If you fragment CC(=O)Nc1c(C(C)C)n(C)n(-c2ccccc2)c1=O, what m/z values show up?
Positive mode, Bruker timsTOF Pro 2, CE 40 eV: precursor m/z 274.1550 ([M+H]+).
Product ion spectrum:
**above 30% of base peak** 84.082 104.050 111.092
**5-30%** 70.066 77.040 94.066 96.069 139.087
Ion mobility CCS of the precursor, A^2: 163.3
